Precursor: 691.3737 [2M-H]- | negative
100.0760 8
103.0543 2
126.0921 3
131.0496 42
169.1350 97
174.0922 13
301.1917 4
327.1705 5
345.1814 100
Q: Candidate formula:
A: C19H26N2O4
Q: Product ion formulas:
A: 345.1814 C19H25N2O4-; 174.0922 C11H12NO-; 169.1350 C9H17N2O-; 131.0496 C9H7O-; 100.0760 C5H10NO-
Q: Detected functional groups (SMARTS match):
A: carboxylic acid; amide; benzene ring; piperazine
Q: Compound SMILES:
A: O=C(N1CCN(C(=O)CCc2ccccc2C(=O)O)CC1)C(C)(C)C
Q: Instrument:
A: Bruker timsTOF Pro 2
Q: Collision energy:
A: 60 eV
Q: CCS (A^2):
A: 260.8
